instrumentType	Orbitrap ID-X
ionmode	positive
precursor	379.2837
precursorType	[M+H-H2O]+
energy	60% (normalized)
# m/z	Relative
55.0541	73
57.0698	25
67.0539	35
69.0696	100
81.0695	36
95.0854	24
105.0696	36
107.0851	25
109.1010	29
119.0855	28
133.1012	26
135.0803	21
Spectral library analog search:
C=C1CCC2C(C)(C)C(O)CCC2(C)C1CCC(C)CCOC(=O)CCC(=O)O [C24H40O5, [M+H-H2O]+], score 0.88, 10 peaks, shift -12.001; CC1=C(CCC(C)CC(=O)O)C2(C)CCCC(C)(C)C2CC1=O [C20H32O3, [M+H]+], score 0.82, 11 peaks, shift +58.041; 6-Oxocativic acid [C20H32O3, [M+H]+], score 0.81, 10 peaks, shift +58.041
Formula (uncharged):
C23H40O5
Annotate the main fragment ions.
133.1012 C10H13+; 119.0855 C9H11+; 109.1010 C8H13+; 105.0696 C8H9+; 81.0695 C6H9+; 69.0696 C5H9+; 67.0539 C5H7+; 55.0541 C4H7+
Peaks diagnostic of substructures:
69.0696 = prenyl cation; 57.0698 = butyl cation
Proposed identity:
Radiclonic acid
Molecular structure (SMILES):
CCC(C)CC(C)CC(CO)CC(C)C=C(C)C=C(CC(C)C(=O)O)C(=O)O
